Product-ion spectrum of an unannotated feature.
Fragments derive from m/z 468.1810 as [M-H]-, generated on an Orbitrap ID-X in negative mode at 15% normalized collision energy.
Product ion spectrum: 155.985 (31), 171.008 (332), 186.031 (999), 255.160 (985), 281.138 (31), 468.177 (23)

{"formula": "C24H28ClN5O3", "smiles": "c1cc(NC(=O)Nc2cc(Cl)c(OC)cc2OC)cc2c(C)cc(N3CCN(C)CC3)nc12"}
